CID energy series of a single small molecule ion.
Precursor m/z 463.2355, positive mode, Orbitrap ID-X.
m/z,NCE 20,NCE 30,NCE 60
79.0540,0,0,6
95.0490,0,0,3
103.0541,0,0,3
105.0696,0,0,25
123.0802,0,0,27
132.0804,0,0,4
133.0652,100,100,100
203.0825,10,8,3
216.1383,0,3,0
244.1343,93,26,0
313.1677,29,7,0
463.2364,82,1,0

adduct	[M+H]+
fragments	313.1677 C17H21N4O2+; 244.1343 C15H18NO2+; 133.0652 C9H9O+; 105.0696 C8H9+
formula	C26H30N4O4
smiles	Cc1cc(C)cc(C(=O)N2CCCC(C(=O)NCc3cccc(C4(C)NC(=O)NC4=O)c3)C2)c1
